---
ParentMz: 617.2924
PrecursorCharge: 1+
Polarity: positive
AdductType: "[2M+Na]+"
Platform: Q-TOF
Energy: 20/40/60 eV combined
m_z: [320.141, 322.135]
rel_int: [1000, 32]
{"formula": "C14H23N3O2S", "precursor_ion": "C28H46N6NaO4S2+", "fragments": "320.141 C14H23N3NaO2S+"}
